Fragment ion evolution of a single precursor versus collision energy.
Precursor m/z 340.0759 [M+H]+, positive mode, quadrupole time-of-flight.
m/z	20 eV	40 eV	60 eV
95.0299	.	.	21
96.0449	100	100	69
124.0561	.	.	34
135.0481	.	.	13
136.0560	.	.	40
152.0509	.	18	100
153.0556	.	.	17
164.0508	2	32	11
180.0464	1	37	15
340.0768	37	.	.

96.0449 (C5H6NO+) rules the low-energy spectrum, and 152.0509 (C8H7FNO+) rules the high-energy one.
1. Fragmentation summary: 164.0508 C9H7FNO+, 152.0509 C8H7FNO+, 136.0560 C8H7FN+, 124.0561 C7H7FN+, 96.0449 C5H6NO+, 95.0299 C6H4F+
2. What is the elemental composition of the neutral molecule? C14H14FN3O4S
3. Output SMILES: c1nc(CNS(=O)(=O)c2cc3c(cc2F)NC(=O)CC3)oc1C
